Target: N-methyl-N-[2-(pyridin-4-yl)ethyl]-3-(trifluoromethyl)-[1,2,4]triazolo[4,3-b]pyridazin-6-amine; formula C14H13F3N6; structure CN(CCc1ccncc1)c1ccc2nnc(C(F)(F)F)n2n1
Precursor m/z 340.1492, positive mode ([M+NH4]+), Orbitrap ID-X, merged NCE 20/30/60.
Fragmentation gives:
Peak	m/e	INTENSITY [%]	annotation
1	94.0647	3.7	C6H8N+
2	106.0648	17.2	C7H8N+
3	132.0440	2.3
4	133.0758	19.0	C8H9N2+
5	134.0597	5.8
6	134.0962	6.0
7	136.1119	10.0
8	205.0430	100.0
9	340.1473	50.9
